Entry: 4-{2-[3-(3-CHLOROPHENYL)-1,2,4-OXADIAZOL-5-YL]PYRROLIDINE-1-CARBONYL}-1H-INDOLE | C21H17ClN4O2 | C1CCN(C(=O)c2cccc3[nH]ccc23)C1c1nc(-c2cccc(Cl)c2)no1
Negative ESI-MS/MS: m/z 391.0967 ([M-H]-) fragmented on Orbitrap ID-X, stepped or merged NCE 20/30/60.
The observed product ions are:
abundant, over 30%: 254.093 391.096 [C21H16ClN4O2-] | less abundant, 5 to 30%: 41.998 [CNO-] 116.050 [C8H6N-] 160.040 198.030 [C10H4N3O2-] 209.071 210.103 211.087 [C13H11N2O-] 238.098 239.082 | low abundance, up to 5%: 102.034 115.042 [C8H5N-] 141.045 [C9H5N2-] 147.056 [C8H7N2O-] 169.040 [C10H5N2O-] 183.092 [C12H11N2-] 231.033 [C12H8ClN2O-]
